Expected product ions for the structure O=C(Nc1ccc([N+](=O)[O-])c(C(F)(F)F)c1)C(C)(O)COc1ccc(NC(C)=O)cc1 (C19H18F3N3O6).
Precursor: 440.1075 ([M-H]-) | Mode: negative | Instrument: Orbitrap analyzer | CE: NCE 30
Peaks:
150.0561 1.00 "C8H8NO2-", 261.0487 0.54 "C10H8F3N2O3-",
205.0228 0.35 "C7H4F3N2O2-", 289.0435 0.20,
440.1057 0.05 "C19H17F3N3O6-"
